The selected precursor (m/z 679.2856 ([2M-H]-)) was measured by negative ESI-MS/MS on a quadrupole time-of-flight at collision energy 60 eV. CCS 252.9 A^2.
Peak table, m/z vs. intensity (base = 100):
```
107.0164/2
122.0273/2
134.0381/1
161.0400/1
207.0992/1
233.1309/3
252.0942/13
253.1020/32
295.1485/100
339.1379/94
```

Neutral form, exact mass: 340.1457. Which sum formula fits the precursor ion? C32H47N4O8S2-. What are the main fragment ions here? 339.1379 C16H23N2O4S-, 295.1485 C15H23N2O2S-, 233.1309 C13H17N2O2-. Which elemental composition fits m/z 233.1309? C13H17N2O2-. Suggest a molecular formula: C16H24N2O4S. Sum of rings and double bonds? 6. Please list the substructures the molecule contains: carboxylic acid, tertiary amine, sulfonamide, benzene ring, piperidine. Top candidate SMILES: CCCS(=O)(=O)NC1CCN(Cc2ccc(C(=O)O)cc2)CC1.
